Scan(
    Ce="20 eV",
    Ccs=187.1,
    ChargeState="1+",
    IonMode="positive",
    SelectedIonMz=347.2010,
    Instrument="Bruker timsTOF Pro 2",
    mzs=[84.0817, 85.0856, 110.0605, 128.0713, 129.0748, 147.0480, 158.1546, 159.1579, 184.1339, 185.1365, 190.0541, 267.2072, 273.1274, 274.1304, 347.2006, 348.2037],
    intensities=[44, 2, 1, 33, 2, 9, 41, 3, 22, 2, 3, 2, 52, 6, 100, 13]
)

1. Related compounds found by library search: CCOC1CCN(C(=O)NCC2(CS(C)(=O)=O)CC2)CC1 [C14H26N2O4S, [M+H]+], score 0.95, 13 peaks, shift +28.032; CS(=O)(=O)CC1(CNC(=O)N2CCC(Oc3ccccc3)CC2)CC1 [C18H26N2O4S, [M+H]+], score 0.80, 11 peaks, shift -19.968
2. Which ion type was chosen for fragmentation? [M+H]+
3. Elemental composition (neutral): C16H30N2O4S
4. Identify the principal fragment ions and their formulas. 273.1274 C12H21N2O3S+; 158.1546 C9H20NO+; 84.0817 C5H10N+
5. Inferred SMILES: CC(C)COC1CCN(C(=O)NCC2(CS(C)(=O)=O)CC2)CC1
